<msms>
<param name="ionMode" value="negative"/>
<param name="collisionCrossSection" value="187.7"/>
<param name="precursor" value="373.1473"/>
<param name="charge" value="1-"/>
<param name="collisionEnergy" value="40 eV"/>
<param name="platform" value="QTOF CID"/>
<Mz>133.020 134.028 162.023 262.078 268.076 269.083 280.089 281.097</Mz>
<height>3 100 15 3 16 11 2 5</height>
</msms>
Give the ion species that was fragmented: [M-H]-. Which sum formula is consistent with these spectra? C22H19FN4O. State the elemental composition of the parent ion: C22H18FN4O-. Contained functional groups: amide, benzene ring, pyridine, imidazole, aryl fluoride. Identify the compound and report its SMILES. Cc1ccccc1CN(Cc1cccnc1)C(=O)c1cc(F)cc2[nH]cnc12. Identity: 6-fluoro-N-[(2-methylphenyl)methyl]-N-[(pyridin-3-yl)methyl]-1H-1,3-benzodiazole-4-carboxamide.
